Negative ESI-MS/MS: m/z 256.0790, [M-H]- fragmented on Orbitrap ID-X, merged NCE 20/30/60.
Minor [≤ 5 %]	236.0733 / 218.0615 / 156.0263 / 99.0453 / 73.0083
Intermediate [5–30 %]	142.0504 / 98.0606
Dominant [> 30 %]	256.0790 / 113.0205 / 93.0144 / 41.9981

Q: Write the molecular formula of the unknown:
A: C12H13F2NO3
Q: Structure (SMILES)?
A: O=C(O)CCCCNC(=O)c1cc(F)ccc1F
